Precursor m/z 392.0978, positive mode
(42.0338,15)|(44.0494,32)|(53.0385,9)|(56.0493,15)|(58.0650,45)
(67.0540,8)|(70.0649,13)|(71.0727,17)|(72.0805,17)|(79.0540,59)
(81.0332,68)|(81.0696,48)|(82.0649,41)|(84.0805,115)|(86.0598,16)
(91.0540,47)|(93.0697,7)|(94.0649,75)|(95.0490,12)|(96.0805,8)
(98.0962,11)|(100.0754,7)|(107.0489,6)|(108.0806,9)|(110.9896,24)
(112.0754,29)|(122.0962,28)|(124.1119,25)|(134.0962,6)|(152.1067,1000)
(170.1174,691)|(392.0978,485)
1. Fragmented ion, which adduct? [M]+
2. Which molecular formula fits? C19H22NO4S2+
3. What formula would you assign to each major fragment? 170.1174 C9H16NO2+, 152.1067 C9H14NO+, 94.0649 C6H8N+, 91.0540 C7H7+, 84.0805 C5H10N+, 81.0696 C6H9+, 81.0332 C5H5O+, 79.0540 C6H7+
4. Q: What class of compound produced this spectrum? Organoheterocyclic compounds > Oxazinanes > Morpholines
5. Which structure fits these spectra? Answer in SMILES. C[N+]1(C)C2CC(OC(=O)C(O)(c3cccs3)c3cccs3)CC1C1OC12
6. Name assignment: Tiotropium
7. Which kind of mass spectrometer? Orbitrap ID-X, MSn scans merged into one pseudo-MS2
8. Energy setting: NCE 20/40/45/60 merged
